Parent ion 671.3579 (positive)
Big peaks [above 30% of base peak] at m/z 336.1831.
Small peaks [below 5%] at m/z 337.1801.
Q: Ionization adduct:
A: [2M+H]+
Q: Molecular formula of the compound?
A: C19H21N5O
Q: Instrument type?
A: Bruker timsTOF Pro 2
Q: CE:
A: 20 eV
Q: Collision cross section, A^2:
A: 270.6
